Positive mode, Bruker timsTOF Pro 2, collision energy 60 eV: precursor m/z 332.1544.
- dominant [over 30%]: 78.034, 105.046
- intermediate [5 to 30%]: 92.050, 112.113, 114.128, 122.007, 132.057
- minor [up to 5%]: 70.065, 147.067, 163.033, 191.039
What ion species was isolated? [M+H]+
Top-ranked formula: C16H21N5OS
Determine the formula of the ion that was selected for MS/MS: C16H22N5OS+
Label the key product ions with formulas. 112.113 C7H14N+; 92.050 C6H6N+; 78.034 C5H4N+
Functional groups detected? amide, thioether, pyridine, piperidine
Candidate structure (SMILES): CC1CCCC(C)N1C(=O)CSc1n[nH]c(-c2ccccn2)n1
